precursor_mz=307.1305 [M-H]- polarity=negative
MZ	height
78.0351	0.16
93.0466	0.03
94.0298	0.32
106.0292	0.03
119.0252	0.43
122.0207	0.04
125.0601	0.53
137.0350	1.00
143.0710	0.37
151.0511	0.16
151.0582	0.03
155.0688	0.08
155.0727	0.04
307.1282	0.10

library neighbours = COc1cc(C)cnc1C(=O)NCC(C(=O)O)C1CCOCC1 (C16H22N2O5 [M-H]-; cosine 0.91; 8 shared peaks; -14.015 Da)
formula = C15H20N2O5
fragments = 143.0710 C7H11O3-; 137.0350 C6H5N2O2-; 125.0601 C7H9O2-; 119.0252 C6H3N2O-; 94.0298 C5H4NO-
groups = carboxylic acid, amide, methoxy, pyridine
smiles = C1(C(CNC(=O)c2ncccc2OC)C(=O)O)CCOCC1
instrument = Bruker timsTOF Pro 2
collision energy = 40 eV
ccs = 174.8
